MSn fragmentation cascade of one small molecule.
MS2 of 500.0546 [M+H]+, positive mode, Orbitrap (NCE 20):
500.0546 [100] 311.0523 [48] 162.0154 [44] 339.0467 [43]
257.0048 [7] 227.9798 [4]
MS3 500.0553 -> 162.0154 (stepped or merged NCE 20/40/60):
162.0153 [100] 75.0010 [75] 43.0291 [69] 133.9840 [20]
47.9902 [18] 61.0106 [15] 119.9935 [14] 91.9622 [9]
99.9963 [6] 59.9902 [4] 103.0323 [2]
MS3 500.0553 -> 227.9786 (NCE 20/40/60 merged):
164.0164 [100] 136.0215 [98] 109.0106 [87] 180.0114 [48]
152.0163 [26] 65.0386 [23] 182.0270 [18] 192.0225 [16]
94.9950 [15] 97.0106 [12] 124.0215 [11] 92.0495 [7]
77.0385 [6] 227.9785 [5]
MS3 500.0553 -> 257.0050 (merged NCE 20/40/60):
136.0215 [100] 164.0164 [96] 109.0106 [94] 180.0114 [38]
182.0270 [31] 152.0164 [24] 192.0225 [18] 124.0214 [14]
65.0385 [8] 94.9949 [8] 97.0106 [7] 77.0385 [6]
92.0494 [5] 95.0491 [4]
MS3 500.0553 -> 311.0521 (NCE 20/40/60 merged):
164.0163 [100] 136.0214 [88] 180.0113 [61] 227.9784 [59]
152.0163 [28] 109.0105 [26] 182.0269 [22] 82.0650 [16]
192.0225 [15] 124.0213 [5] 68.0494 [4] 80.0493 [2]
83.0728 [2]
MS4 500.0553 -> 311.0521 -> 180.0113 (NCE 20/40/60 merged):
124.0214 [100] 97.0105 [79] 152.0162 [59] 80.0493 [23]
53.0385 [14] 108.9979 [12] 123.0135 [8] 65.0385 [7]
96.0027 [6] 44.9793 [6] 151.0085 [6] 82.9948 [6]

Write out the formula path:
C18H22N5O4S4+ -(C14H14N2O4S2)-> C4H8N3S2+
C18H22N5O4S4+ -(C10H16N4OS2)-> C8H6NO3S2+
C18H22N5O4S4+ -(C9H13N3OS2)-> C9H9N2O3S2+
C18H22N5O4S4+ -(C5H7N3OS2)-> C13H15N2O3S2+
Formula	C18H21N5O4S4
Smiles	n1(C)c(=O)sc2cc(S(=O)(=O)N3CCC(C(=O)Nc4nnc(SCC)s4)CC3)ccc21
